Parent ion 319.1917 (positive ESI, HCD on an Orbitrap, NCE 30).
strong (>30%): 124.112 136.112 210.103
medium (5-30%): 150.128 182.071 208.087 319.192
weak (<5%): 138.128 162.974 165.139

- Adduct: [M+H]+
- Which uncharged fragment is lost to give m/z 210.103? C7H11N
- Formula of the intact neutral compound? C20H22N4
- RDBE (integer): 12
- Key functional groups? tertiary amine; aniline nitrogen; nitrile; benzene ring; pyridine; pyrrolidine
- Can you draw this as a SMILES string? N#Cc1cc(N2CC(N3CC4CCCC4C3)C2)nc2ccccc12
